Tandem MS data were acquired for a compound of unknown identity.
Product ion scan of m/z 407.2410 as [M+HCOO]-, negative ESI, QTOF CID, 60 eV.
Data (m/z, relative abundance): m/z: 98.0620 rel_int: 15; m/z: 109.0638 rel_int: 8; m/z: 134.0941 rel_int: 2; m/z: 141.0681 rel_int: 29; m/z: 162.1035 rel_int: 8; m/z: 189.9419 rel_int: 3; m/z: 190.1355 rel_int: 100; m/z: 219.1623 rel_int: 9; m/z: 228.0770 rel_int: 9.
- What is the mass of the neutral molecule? 362.2430
- Formula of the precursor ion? C19H31N6O4-
- MS2 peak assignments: 219.1623 C12H19N4-; 190.1355 C11H16N3-; 162.1035 C9H12N3-; 141.0681 C6H9N2O2-; 98.0620 C5H8NO-
- Interpret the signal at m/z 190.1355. C11H16N3-
- Determine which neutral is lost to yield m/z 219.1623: C7H12N2O4
- Which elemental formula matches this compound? C18H30N6O2
- double_bond_equivalents: 7
- Can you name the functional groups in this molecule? amide; urea; piperidine
- Please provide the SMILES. CCCC(NC(N)=O)C(=O)N1CCCC(c2nnc3n2CCCCC3)C1
